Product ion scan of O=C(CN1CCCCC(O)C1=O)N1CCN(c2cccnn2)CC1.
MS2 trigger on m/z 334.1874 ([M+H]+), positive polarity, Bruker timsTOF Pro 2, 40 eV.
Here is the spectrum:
         m/e       I(rel)   Annotation
======================================
      70.065           52       C4H8N+
      85.065          107       C5H9O+
     114.092          999     C6H12NO+
     122.072           75      C6H8N3+
     142.087          525    C7H12NO2+
     148.088           22     C8H10N3+
     165.114          293     C8H13N4+
     170.081          131    C8H12NO3+
